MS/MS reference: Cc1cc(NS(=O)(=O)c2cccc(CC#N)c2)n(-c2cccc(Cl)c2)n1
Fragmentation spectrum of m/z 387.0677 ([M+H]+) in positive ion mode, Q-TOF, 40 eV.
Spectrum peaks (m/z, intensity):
mz_array: [145.077,155.061,165.023,171.080,172.087,179.038,190.030,206.049,208.054,387.069]
intensity_array: [0.054,0.040,0.053,0.050,0.055,0.077,0.072,1.000,0.035,0.027]
label: [null,null,null,null,"C10H10N3+",null,null,"C10H9ClN3+","C9H10N3OS+","C18H16ClN4O2S+"]
CCS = 180.1
